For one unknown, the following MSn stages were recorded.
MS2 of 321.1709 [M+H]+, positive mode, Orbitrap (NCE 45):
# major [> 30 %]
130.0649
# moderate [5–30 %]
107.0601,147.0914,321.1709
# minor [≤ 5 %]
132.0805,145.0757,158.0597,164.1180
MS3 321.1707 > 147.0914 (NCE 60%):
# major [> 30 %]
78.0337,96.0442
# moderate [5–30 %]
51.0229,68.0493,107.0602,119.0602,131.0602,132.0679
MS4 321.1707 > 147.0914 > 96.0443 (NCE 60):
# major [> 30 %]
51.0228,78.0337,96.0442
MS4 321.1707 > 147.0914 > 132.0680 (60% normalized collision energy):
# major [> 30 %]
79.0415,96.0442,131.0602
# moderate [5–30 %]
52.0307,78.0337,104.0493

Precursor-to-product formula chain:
C19H21N4O+ -(C10H10N2O)-> C9H11N2+ -(CH3)-> C8H8N2+
Proposed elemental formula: C19H20N4O. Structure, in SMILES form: O=C(Cn1ccc2ccccc21)NC1CCN(c2ccccn2)C1.
